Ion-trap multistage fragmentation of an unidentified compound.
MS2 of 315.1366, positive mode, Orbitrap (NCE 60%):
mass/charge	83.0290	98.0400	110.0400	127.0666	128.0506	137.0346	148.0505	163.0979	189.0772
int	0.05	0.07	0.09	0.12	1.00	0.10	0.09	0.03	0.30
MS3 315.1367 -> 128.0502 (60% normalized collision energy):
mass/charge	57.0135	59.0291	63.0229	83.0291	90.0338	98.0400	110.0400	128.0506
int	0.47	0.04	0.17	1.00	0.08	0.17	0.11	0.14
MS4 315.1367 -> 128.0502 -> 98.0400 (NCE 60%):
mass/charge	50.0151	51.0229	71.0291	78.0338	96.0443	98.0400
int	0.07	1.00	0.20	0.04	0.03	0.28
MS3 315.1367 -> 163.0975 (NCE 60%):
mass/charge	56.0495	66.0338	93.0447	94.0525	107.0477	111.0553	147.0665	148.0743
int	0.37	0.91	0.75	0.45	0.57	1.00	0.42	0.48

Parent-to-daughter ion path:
C15H16FN6O+ -(C7H5FN2O)-> C8H11N4+
Q: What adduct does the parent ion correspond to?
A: [M+H]+
Q: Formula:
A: C15H15FN6O
Q: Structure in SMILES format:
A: Cc1nn(C)c2ncc(NC(=O)NCc3ncccc3F)cc12
